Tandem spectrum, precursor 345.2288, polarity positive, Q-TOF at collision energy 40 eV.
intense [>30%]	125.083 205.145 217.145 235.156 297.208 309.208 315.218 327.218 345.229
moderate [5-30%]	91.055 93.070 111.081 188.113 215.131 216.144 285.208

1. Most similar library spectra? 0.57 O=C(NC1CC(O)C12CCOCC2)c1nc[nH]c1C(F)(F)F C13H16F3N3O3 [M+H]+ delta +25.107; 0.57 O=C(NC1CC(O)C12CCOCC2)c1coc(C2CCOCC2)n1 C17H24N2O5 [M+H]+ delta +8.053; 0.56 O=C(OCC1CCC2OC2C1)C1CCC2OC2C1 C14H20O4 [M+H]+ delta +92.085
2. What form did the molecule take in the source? [M+H]+
3. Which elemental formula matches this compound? C19H28N4O2
4. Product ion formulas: 327.218 C19H27N4O+, 235.156 C12H19N4O+, 217.145 C12H17N4+
5. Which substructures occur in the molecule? pyrimidine
6. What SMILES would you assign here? Cc1cnc(NC2CCOC2C2CC2)nc1NC1CCOC1C1CC1
